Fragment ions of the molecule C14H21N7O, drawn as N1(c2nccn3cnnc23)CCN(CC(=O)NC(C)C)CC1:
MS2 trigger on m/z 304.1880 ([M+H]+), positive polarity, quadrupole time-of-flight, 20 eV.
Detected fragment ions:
minor (0-5%) at m/z 143.1186 [C7H15N2O+], 169.1342 [C9H17N2O+], 170.1299 [C8H16N3O+], 245.1150 [C11H13N6O+].
moderate (5-30%) at m/z 188.0937 [C9H10N5+], 191.1046 [C8H11N6+].
major (30-100%) at m/z 162.0778 [C7H8N5+], 217.1203 [C10H13N6+], 304.1889 [C14H22N7O+].
